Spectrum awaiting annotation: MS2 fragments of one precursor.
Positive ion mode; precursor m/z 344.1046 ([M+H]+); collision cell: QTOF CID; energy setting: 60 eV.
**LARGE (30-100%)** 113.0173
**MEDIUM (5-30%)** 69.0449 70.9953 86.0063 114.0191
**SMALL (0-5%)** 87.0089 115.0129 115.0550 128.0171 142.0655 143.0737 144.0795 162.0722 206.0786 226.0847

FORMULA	C15H16F3N3OS
SMILES	CC(=O)Nc1nc(CNc2ccccc2CCC(F)(F)F)cs1
